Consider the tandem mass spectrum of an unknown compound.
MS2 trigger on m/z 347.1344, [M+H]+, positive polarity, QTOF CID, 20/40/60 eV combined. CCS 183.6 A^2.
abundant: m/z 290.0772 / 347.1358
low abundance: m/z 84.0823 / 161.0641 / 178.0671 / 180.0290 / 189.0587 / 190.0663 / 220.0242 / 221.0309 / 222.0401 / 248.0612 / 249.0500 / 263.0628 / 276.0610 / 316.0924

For [M+H]+ the neutral molecule weighs 347.1344 - 1.0073 = 346.1271.
formula_candidates=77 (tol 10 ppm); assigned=C17H19FN4OS; error=+2.2 ppm; rdbe=10
Peak-by-peak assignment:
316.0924 C16H15FN3OS+, loss of methylamine (CH5N)
290.0772 C14H13FN3OS+, loss of C3H7N
Portions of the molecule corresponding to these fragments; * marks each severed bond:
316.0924 *CCN(CC*)c1nc(-c2cc3c(cc2F)NC(=O)CC3)cs1
Output: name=7-fluoro-6-[2-(4-methylpiperazin-1-yl)-1,3-thiazol-4-yl]-1,2,3,4-tetrahydroquinolin-2-one; formula=C17H19FN4OS; smiles=CN1CCN(c2nc(-c3cc4c(cc3F)NC(=O)CC4)cs2)CC1
